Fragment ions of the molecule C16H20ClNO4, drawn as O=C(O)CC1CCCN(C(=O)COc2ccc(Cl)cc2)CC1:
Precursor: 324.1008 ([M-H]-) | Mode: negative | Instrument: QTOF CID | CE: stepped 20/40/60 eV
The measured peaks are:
High:
126.9953 [C6H4ClO-], 222.1056 [C13H17ClN-], 324.1004 [C16H19ClNO4-]
Mid:
156.1028 [C8H14NO2-]
Low:
126.0108
Ion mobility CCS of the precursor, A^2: 186.9
